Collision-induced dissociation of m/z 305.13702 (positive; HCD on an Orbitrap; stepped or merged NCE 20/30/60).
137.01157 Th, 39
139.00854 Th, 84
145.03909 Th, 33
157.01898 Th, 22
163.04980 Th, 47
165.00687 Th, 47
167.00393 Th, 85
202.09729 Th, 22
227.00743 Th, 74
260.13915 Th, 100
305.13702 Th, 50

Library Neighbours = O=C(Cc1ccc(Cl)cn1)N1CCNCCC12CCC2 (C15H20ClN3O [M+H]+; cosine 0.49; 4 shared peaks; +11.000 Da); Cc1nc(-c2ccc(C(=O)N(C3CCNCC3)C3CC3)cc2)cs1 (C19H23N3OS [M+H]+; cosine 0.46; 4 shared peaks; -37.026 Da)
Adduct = [M+Na]+
Formula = C16H18N4O
Rdbe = 10
Smiles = CN(C)c1cccc(C(=O)Nc2nccnc2C2CC2)c1
